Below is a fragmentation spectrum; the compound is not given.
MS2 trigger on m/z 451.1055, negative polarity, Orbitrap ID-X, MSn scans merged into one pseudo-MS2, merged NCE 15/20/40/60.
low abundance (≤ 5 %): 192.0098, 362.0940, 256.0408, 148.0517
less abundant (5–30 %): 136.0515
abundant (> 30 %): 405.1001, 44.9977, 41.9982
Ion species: [M+HCOO]-. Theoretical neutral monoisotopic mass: 406.1075. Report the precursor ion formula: C20H18F3N4O3S-. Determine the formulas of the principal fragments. 405.1001 C19H16F3N4OS-; 362.0940 C18H15F3N3S-; 136.0515 C6H6N3O-; 41.9982 CNO-. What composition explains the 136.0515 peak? C6H6N3O-. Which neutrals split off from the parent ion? CH2O2 (formic acid from the adduct) to 405.1001. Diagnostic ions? 41.9982 = cyanate. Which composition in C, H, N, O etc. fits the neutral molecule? C19H17F3N4OS. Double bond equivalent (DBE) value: 12. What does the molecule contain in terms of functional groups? amide; benzene ring; pyridine; piperidine; thiazole; trifluoromethyl. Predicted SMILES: NC(=O)c1cnccc1N1CCC(c2nc3cc(C(F)(F)F)ccc3s2)CC1.
